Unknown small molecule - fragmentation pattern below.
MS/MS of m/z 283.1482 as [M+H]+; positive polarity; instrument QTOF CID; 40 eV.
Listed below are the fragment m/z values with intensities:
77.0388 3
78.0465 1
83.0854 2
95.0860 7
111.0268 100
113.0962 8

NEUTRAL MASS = 282.1402
PRECURSOR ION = C14H23N2O2S+
FRAGMENTS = 113.0962 C7H13O+; 111.0268 C6H7S+; 95.0860 C7H11+
FORMULA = C14H22N2O2S
RDBE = 5
GROUPS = urea; thiophene
SMILES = Cc1ccsc1CNC(=O)NC(C)C1CCOCC1
NAME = 3-[(3-methylthiophen-2-yl)methyl]-1-[1-(oxan-4-yl)ethyl]urea
